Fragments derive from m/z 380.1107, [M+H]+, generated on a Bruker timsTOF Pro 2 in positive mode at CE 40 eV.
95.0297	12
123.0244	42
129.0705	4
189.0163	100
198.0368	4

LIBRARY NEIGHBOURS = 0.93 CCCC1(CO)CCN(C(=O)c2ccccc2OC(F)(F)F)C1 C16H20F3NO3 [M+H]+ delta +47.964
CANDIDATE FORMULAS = C11H18ClF4N5O3 (0.0 ppm), C19H16F3NO4 (+0.7 ppm), C17H18F5NOS (+1.3 ppm), C12H19FN5O6P (-6.0 ppm), C28H13NO (+9.8 ppm); 130 CHNOPSFCl formulas within 10 ppm
FORMULA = C19H16F3NO4
SMILES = O=C(O)C1CN(C(=O)c2ccccc2OC(F)(F)F)CC1c1ccccc1
